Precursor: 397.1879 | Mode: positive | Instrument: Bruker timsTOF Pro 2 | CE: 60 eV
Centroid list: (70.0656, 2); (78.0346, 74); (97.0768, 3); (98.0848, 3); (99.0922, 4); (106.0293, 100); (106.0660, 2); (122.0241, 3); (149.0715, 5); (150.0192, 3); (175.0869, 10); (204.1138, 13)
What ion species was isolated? [M+H]+. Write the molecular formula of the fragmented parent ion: C21H25N4O4+. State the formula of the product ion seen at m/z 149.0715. C8H9N2O+. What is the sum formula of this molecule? C21H24N4O4. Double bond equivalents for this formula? 12. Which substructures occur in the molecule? carboxylic acid, amide, tertiary amine, benzene ring, pyridine, piperazine. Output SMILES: CCc1ccccc1NC(=O)CN1CCN(C(=O)c2ccc(C(=O)O)nc2)CC1.
